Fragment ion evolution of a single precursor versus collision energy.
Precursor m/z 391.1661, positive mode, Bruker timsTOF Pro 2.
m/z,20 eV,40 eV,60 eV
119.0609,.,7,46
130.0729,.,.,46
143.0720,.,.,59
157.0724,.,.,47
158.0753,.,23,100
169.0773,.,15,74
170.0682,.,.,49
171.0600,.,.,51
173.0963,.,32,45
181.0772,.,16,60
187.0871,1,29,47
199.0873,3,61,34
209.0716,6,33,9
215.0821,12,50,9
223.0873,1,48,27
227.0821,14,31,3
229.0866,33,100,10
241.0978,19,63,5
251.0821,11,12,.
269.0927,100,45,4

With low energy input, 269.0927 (C15H13N2O3+) is the prominent product ion; with high energy input, 158.0753 (C11H10O+) is.
Adduct: [M+H]+
Fragments: 269.0927 C15H13N2O3+; 251.0821 C15H11N2O2+; 241.0978 C14H13N2O2+; 229.0866 C14H13O3+; 227.0821 C13H11N2O2+; 223.0873 C14H11N2O+; 215.0821 C12H11N2O2+; 209.0716 C13H9N2O+
Formula: C23H22N2O4
Name: 5-{5-[(2,4-dimethylphenoxy)methyl]furan-2-carbonyl}-2,3,4,5-tetrahydro-1H-1,5-benzodiazepin-2-one
Smiles: c1(COc2ccc(C)cc2C)ccc(C(=O)N2CCC(=O)Nc3ccccc32)o1
